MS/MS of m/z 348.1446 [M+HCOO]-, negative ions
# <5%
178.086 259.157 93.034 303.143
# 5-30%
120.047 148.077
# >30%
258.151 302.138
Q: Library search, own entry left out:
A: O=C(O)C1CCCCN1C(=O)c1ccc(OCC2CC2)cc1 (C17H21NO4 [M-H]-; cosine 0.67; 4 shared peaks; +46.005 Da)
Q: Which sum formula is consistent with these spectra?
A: C17H21NO4
Q: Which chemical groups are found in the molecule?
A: carboxylic acid, amide, methoxy, benzene ring
Q: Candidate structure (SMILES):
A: COc1cc(CNC(=O)C2C3CCCCC32)ccc1C(=O)O
Q: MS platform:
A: Bruker timsTOF Pro 2
Q: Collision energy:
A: stepped 20/40/60 eV
Q: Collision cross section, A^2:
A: 184.4
